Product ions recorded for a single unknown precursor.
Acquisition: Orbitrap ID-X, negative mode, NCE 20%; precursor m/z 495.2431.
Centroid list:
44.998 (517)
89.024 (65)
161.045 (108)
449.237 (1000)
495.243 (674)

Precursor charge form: [M+HCOO]-. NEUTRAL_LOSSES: CH2O2 (formic acid from the adduct) to 449.237. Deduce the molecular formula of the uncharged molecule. C21H38O10. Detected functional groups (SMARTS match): alcohol, glycoside. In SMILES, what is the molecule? CC(C)(OC1OC(CO)C(O)C(O)C1O)C1CCC(O)(CO)C2CC(O)C(C)(O)C2C1. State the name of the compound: Atractyloside B. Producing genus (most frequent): Atractylodes.
